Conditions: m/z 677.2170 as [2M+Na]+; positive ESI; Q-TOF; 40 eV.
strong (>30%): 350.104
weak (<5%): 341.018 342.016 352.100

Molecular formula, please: C15H21NO5S. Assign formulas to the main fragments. 350.104 C15H21NNaO5S+. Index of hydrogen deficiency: 6.
